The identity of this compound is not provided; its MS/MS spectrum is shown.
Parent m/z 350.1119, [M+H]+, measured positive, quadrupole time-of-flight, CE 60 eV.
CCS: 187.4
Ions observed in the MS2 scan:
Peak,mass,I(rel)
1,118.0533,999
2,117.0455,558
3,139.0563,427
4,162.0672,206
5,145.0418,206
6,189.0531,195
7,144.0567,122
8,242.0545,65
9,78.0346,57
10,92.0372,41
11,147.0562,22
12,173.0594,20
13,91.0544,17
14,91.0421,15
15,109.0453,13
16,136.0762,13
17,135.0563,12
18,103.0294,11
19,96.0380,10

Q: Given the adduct [M+H]+, what is the neutral mass? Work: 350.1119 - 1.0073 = 349.1046 Da.
87 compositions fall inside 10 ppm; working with C17H14F3N3O2 (+2.3 ppm; RDBE 11).
MS2 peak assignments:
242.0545 C10H7F3N3O+, loss of C7H8O
189.0531 C9H8F3O+, loss of C8H7N3O
Fragment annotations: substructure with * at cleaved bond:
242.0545 *C(NC(=O)c1ccc2nccn2c1)C(F)(F)F
189.0531 *C(c1ccc(OC)cc1)C(F)(F)F
Everything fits COc1ccc(C(NC(=O)c2ccc3nccn3c2)C(F)(F)F)cc1, a C17H14F3N3O2 molecule.
